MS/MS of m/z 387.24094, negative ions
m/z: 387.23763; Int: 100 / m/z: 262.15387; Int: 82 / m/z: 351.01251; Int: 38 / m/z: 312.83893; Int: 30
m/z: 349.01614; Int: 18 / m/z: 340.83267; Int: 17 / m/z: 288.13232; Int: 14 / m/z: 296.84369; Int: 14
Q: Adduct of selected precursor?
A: [M-H]-
Q: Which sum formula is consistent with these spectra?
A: C21H32N4O3
Q: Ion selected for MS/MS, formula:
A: C21H31N4O3-
Q: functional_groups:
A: amide; urea; benzene ring
Q: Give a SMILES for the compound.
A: CC(C)(C)C(=O)Nc1ccc(C(=O)NCCNC(=O)NC2CCCCC2)cc1
Q: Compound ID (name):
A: N-(2-(3-cyclohexylureido)ethyl)-4-pivalamidobenzamide
Q: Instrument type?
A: Orbitrap ID-X
Q: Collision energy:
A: 20% (normalized)
